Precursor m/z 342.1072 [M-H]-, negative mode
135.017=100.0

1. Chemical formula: C15H16F3N3O3
2. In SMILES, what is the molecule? COc1cc(OC)cc(C(=O)NCCn2ccc(C(F)(F)F)n2)c1
3. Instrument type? Orbitrap ID-X
4. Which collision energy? NCE 30
